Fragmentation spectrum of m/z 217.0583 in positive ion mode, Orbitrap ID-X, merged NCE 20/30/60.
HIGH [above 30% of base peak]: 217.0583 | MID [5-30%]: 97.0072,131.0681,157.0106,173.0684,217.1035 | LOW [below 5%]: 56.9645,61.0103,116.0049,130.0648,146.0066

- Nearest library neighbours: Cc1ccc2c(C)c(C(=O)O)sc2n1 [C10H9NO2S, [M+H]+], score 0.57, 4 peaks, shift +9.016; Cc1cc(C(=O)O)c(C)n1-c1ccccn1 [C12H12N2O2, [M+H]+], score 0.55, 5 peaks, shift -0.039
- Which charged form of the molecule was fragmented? [M+Na]+
- Give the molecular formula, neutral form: C9H10N2O3
- Peak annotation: 173.0684 C8H10N2NaO+
- Top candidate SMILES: CN(C)C(=O)c1cccc(C(=O)O)n1
